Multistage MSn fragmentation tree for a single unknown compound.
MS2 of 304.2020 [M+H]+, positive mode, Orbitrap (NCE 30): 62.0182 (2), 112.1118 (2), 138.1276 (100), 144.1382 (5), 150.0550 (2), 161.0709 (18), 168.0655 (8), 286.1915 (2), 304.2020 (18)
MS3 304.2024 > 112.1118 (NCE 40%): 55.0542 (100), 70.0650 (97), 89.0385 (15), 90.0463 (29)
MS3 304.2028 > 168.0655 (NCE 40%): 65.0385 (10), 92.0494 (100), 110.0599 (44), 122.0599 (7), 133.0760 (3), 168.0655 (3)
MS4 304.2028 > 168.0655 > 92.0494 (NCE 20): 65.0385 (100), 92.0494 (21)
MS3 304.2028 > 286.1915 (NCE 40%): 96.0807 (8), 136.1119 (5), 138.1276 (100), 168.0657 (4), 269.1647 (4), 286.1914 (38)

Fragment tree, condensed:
C17H26N3O2+ -(C10H12N2O2)-> C7H14N+
C17H26N3O2+ -(H2O)-> C17H24N3O+
- Candidate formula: C17H25N3O2
- Molecular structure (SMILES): COc1cc(C)cnc1C(=O)NCC1CCN(C2CC2)CC1
